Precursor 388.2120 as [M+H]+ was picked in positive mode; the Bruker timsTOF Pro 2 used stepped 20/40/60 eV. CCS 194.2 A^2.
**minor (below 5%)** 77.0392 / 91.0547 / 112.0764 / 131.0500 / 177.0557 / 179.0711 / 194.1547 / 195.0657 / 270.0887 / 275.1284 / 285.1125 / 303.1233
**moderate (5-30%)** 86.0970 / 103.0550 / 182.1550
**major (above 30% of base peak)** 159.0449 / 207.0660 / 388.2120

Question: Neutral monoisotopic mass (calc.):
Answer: 387.2046
Question: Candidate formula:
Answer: C22H29NO5
Question: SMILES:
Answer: COc1c(C)c2c(c(O)c1CC=C(C)CCC(=O)N1CCCCC1)C(=O)OC2
